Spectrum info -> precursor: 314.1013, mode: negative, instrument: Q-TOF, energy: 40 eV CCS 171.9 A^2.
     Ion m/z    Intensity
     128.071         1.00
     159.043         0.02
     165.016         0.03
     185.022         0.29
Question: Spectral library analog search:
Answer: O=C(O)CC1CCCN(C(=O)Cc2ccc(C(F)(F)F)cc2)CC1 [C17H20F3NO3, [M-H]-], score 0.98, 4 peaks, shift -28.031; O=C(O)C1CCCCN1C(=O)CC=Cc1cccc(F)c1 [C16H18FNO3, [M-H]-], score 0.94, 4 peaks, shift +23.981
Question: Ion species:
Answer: [M-H]-
Question: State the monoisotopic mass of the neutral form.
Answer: 315.1082
Question: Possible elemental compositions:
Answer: C15H16F3NO3 (+1.1 ppm), C14H22NO3PS (+8.8 ppm), C11H23Cl2N3O3 (-9.7 ppm); 48 CHNOPSFCl formulas within 10 ppm
Question: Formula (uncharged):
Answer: C15H16F3NO3
Question: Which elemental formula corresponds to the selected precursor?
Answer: C15H15F3NO3-
Question: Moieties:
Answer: carboxylic acid; amide; benzene ring; piperidine; trifluoromethyl
Question: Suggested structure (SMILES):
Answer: O=C(O)C1CCCN(C(=O)Cc2ccc(C(F)(F)F)cc2)C1
